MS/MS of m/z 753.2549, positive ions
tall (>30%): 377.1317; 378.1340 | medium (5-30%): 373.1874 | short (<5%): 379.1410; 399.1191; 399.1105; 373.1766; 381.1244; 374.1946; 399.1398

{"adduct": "[2M+H]+", "neutral_mass": "376.1235", "formula": "C19H18F2N2O4", "instrument": "Bruker timsTOF Pro 2", "collision_energy": "20 eV", "ccs": "270.7"}
